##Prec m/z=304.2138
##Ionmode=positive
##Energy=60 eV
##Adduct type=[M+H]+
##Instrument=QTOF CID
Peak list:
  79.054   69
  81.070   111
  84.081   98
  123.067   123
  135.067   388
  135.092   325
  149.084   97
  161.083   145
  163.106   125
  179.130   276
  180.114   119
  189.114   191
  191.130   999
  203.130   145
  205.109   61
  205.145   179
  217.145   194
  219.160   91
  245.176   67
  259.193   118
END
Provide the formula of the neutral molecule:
C16H25N5O
Compound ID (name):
6-methyl-1-[6-(piperidin-1-yl)pyrimidin-4-yl]piperidine-3-carboxamide
SMILES:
CC1CCC(C(N)=O)CN1c1cc(N2CCCCC2)ncn1
